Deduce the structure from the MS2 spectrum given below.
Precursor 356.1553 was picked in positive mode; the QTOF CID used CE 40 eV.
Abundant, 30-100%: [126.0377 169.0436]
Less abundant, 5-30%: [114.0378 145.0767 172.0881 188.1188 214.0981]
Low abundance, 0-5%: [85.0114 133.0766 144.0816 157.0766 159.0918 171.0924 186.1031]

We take [M+H]+, so the intact neutral weighs 356.1553 - 1.0073 = 355.1480 Da.
Only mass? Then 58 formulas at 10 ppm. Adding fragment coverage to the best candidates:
C15H22FN5O2S +0.6 ppm, 100%
C16H26N3O2PS -0.9 ppm, 100%
C13H24F2N3O4P +2.2 ppm, 95%
C18H21N5OS +3.8 ppm, 100%
C15H31ClNO2PS -6.0 ppm, 99%
Result: C18H21N5OS (+3.8 ppm, RDBE 11). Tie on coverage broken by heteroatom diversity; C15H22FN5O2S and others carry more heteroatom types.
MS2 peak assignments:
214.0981 C12H12N3O+, loss of C6H10N2S
188.1188 C11H14N3+, loss of C7H8N2OS
186.1031 C11H12N3+, loss of C7H10N2OS
172.0881 C10H10N3+, loss of C8H12N2OS
171.0924 C11H11N2+, loss of C7H11N3OS
169.0436 C7H9N2OS+, loss of C11H13N3
145.0767 C9H9N2+, loss of C9H13N3OS
126.0377 C6H8NS+, loss of C12H14N4O
114.0378 C5H8NS+, loss of C13H14N4O
Taken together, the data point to c1(C)nc(C)c(CNC(=O)N2CCN(c3ccccc3C#N)CC2)s1 (C18H21N5OS).
